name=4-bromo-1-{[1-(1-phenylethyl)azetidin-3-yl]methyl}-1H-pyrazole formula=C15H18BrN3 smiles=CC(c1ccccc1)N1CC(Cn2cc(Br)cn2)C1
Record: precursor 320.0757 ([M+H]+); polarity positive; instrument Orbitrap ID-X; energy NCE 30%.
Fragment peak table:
m/z        Intensity
105.070    1.00
134.096    0.02
201.002    0.08
216.013    0.39
320.076    0.32
